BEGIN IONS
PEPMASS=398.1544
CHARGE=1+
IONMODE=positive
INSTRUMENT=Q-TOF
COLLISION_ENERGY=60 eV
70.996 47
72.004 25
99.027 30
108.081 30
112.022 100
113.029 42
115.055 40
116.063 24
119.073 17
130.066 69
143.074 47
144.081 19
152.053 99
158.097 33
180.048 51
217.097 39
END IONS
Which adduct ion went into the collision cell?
[M+H]+
What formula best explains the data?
C21H23N3O3S
Moieties:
amide; carbamate; benzene ring; thiazole
Top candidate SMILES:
c12cccc(N3CCOC3=O)c1CCN(C(=O)c1sc(CC3CC3)nc1C)C2
